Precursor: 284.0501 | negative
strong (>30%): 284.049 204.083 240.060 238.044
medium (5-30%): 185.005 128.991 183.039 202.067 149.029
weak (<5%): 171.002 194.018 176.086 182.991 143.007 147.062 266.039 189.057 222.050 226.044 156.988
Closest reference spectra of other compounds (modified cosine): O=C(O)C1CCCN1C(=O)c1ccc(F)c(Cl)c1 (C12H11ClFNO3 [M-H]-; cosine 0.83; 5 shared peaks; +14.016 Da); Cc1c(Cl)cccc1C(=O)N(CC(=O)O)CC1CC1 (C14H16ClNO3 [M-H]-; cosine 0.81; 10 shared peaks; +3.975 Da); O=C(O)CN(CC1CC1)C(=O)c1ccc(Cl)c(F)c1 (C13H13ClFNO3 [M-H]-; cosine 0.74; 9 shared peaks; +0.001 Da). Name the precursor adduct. [M-H]-. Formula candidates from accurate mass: C13H13ClFNO3 (+2.0 ppm), C8H14Cl2FN5O (+5.0 ppm), C8H16ClN3O4S (+8.3 ppm); 41 CHNOPSFCl formulas within 10 ppm. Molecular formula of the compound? C13H13ClFNO3. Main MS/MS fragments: 240.060 C12H12ClFNO-, 238.044 C12H10ClFNO-, 204.083 C12H11FNO-, 202.067 C12H9FNO-, 149.029 C8H4FNO-, 128.991 C6H3ClF-. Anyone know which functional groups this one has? carboxylic acid, amide, benzene ring, aryl fluoride, aryl chloride. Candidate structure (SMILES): O=C(O)CN(CC1CC1)C(=O)c1ccc(F)c(Cl)c1. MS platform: Bruker timsTOF Pro 2. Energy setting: 20 eV. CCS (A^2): 164.9.
